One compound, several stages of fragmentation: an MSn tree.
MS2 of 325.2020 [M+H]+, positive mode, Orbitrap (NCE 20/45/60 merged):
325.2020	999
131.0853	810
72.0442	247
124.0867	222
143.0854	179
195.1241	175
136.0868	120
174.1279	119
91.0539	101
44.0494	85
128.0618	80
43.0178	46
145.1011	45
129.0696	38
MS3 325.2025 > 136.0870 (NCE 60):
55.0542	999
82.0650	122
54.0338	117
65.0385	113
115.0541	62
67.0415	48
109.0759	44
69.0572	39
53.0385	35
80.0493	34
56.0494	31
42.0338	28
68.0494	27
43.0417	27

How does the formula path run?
C19H25N4O+ -(C12H15NO)-> C7H10N3+
Composition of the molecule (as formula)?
C19H24N4O
What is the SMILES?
c12ccccc1C(N(C)C(=O)Cn1nnc3c1CCCC3)CCC2
